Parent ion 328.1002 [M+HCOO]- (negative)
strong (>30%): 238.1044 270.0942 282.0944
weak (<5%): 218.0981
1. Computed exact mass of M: 283.1020
2. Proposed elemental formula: C14H15F2NO3
3. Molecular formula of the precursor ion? C15H16F2NO5-
4. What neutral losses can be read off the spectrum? CH2O2 (formic acid from the adduct) to 282.0944
5. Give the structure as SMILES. CC(F)(F)C1(C(=O)Nc2cccc(CC(=O)O)c2)CC1
6. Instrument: Orbitrap ID-X
7. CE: NCE 15
